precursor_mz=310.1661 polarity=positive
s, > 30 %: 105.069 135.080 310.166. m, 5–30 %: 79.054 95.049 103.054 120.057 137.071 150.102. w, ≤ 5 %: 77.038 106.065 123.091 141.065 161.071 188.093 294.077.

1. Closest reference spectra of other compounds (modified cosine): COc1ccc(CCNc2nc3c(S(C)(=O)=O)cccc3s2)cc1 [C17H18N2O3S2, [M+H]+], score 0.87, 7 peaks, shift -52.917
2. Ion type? [M+H]+
3. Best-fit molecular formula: C17H19N5O
4. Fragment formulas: 135.080 C9H11O+, 105.069 C8H9+, 103.054 C8H7+, 95.049 C6H7O+, 79.054 C6H7+
5. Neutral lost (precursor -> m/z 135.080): C8H9N5
6. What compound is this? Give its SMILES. COc1ccccc1CCNc1cc(-n2cc(C)cn2)ncn1
7. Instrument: Orbitrap ID-X
8. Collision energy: stepped or merged NCE 20/45/60
